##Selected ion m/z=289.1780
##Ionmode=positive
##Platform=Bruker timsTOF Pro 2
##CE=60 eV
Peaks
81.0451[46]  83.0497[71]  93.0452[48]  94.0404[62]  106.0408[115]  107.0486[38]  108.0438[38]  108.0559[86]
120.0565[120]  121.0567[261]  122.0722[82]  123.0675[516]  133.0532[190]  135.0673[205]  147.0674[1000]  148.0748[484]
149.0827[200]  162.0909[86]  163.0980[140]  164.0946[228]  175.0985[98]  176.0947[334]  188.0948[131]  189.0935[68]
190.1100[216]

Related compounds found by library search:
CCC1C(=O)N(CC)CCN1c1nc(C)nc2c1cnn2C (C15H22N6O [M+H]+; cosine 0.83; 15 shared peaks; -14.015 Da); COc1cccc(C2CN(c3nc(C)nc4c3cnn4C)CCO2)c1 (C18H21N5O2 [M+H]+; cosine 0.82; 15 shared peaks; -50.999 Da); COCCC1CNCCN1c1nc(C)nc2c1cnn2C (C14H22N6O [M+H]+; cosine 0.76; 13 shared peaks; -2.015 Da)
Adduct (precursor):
[M+H]+
Formula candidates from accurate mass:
C14H20N6O (+3.0 ppm), C14H28N2S2 (+4.6 ppm), C18H24O3 (-6.3 ppm), C9H20F4N6 (+7.5 ppm); 15 CHNOPSFCl formulas within 10 ppm
What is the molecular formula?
C14H20N6O
Looking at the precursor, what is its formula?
C14H21N6O+
RDBE:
8
Structure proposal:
CCCC1C(=O)NCCN1c1nc(C)nc2c1cnn2C
